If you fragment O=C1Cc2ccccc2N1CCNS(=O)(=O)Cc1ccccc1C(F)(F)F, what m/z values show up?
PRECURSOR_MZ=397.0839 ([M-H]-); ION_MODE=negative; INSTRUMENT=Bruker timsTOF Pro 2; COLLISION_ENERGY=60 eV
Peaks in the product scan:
dominant [> 30 %]	131.038 132.046 144.046 175.088
intermediate [5–30 %]	78.973 116.051 158.061
minor [≤ 5 %]	145.027
Collision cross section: 176.9
